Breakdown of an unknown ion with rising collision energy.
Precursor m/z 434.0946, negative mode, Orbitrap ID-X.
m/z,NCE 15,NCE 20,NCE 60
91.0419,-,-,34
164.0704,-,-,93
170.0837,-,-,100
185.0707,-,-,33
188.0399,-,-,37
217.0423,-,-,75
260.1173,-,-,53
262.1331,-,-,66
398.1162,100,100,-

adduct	[M+Cl]-
fragments	398.1162 C20H20N3O4S-
formula	C20H21N3O4S
name	ETHYL 3-[2-METHYL-5-(3-METHYL-1H-PYRAZOL-5-YL)BENZENESULFONAMIDO]BENZOATE
smiles	CCOC(=O)c1cccc(NS(=O)(=O)c2cc(-c3cc(C)[nH]n3)ccc2C)c1
